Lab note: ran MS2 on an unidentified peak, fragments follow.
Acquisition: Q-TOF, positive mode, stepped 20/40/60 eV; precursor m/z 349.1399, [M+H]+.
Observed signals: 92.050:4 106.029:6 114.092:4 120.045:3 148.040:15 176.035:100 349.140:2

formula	C17H20N2O6
groups	carboxylic acid; amide; lactam; benzene ring
smiles	O=C(O)CCN(C(=O)c1ccc2c(c1)OCC(=O)N2)C1CCOCC1
